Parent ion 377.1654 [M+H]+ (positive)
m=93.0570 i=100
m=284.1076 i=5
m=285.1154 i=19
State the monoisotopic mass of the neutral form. 376.1576. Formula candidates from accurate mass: C16H29N2O4PS (-1.2 ppm), C26H20N2O (+1.5 ppm), C12H26F2N4O5S (-2.9 ppm), C10H20F4N8O3 (-3.5 ppm); 51 CHNOPSFCl formulas within 5 ppm. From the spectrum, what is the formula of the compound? C26H20N2O. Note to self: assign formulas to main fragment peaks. 285.1154 C20H15NO+; 284.1076 C20H14NO+; 93.0570 C6H7N+. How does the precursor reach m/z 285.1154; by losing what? C6H6N. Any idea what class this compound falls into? Benzenoids > Anthracenes. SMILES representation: O=C1c2ccccc2C(Cc2ccncc2)(Cc2ccncc2)c2ccccc21. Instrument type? Orbitrap ID-X. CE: NCE 30.
